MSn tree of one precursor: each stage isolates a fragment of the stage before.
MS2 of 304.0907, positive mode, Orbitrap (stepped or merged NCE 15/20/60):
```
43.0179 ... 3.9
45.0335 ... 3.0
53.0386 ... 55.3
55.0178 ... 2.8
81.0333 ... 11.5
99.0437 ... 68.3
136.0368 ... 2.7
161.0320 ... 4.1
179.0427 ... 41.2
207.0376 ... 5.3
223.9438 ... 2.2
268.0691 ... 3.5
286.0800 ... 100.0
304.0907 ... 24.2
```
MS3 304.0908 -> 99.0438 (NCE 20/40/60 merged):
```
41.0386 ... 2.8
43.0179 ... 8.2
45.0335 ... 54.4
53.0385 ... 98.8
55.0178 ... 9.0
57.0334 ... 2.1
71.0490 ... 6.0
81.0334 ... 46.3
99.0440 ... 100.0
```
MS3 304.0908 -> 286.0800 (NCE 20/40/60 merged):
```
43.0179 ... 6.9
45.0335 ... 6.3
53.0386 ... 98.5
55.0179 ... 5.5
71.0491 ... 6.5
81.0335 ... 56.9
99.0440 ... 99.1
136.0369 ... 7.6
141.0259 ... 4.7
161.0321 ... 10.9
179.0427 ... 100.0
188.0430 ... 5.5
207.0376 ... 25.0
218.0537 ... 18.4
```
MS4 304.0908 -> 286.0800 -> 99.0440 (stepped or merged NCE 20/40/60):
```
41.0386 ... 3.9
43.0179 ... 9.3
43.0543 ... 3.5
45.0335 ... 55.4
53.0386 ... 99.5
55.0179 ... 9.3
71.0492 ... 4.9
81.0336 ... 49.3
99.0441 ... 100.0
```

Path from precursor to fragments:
C12H13F3N3O3+ -(C7H6F3N3O)-> C5H7O2+
C12H13F3N3O3+ -(H2O)-> C12H11F3N3O2+ -(C7H4F3N3)-> C5H7O2+
adduct	[M+H]+
formula	C12H12F3N3O3
smiles	Cc1cc(C(F)(F)F)nc(C(=O)NCC2(C(=O)O)CC2)n1
